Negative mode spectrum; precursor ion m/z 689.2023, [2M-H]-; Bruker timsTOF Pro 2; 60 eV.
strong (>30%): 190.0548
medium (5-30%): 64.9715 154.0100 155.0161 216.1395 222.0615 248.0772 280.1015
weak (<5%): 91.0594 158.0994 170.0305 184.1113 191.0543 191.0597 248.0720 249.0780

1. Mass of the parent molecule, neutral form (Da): 345.1046
2. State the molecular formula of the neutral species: C15H20FNO5S
3. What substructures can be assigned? carboxylic acid; methoxy; sulfonamide; benzene ring; aryl fluoride
4. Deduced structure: COC1CC(CCNS(=O)(=O)c2cc(C)cc(C(=O)O)c2F)C1
5. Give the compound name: 2-fluoro-3-{[2-(3-methoxycyclobutyl)ethyl]sulfamoyl}-5-methylbenzoic acid
